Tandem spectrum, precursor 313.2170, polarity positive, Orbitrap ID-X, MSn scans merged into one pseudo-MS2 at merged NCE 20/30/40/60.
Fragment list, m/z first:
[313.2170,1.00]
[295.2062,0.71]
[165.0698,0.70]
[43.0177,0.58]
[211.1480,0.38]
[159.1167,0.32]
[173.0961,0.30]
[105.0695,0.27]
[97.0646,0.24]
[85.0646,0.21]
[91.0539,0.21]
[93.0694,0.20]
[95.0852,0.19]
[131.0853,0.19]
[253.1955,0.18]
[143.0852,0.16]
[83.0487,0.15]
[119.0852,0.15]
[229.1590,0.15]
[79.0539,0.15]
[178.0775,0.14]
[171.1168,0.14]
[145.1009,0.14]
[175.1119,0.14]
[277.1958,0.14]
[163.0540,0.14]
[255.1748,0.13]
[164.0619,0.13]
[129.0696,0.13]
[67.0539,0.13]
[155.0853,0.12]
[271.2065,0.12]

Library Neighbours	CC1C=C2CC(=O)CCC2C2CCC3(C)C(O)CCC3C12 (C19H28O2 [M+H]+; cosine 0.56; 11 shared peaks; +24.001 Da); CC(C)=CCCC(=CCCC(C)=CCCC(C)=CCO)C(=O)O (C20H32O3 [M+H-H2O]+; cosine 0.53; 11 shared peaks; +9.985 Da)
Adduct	[M+H]+
Neutral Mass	312.2089
Formula	C21H28O2
Fragments	295.2062 C21H27O+, 211.1480 C16H19+, 173.0961 C12H13O+, 159.1167 C12H15+, 105.0695 C8H9+, 97.0646 C6H9O+, 85.0646 C5H9O+, 43.0177 C2H3O+
Class	Pregnane steroids
Groups	ketone; steroid-type tetracycle
Name	Pregna-4,6-diene-3,20-dione
Smiles	CC(=O)C1CCC2C3C=CC4=CC(=O)CCC4(C)C3CCC12C
